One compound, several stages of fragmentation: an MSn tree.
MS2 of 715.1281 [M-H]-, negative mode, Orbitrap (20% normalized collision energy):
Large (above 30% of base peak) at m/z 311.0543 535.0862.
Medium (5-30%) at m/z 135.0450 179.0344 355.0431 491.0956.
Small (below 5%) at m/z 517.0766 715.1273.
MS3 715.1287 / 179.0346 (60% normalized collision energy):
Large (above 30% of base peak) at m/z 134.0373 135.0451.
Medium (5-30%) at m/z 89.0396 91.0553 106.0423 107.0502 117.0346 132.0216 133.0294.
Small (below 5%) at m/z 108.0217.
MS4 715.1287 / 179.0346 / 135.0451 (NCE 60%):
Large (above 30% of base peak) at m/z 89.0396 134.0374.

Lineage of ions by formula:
C36H27O16-, minus C27H20O12 gives C9H7O4-, minus CO2 gives C8H7O2-
FORMULA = C36H28O16
CLASS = Phenylpropanoids and polyketides / 2-arylbenzofuran flavonoids
NAME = Schizotenuin A
SMILES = O=C(C=Cc1cc(O)c2oc(-c3ccc(O)c(O)c3)c(C(=O)OC(Cc3ccc(O)c(O)c3)C(=O)O)c2c1)OC(Cc1ccc(O)c(O)c1)C(=O)O
MAIN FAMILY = Lamiaceae
